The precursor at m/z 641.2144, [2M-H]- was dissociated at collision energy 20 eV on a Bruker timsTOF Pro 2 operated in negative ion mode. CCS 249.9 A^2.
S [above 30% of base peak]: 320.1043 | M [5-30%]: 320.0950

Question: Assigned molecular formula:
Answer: C18H15N3O3
